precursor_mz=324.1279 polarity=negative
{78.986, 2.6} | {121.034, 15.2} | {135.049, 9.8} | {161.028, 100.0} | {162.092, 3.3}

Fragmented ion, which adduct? [M-H]-. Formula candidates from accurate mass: C16H23NO4S (+1.2 ppm), C18H25Cl2N (-3.8 ppm), C17H16FN5O (+4.0 ppm), C12H22F2N3O3P (-4.6 ppm), C17H24FNS2 (+5.4 ppm); 38 CHNOPSFCl formulas within 10 ppm. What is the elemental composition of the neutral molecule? C16H23NO4S. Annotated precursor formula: C16H22NO4S-. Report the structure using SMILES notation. CC(C)CS(=O)(=O)CC(=O)N1CCC(C)c2cccc(O)c21. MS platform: Bruker timsTOF Pro 2. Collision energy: 20 eV. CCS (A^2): 172.4.
